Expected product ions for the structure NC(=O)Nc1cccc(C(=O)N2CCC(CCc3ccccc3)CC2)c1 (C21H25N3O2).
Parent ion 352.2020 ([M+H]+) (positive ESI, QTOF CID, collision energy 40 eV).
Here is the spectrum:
large (above 30% of base peak) at m/z 146.024 [C8H4NO2+],335.176 [C21H23N2O2+].
medium (5-30%) at m/z 91.055 [C7H7+],118.029 [C7H4NO+],163.051 [C8H7N2O2+].
small (below 5%) at m/z 90.034 [C6H4N+],117.070 [C9H9+],120.044 [C7H6NO+].
CCS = 191.2
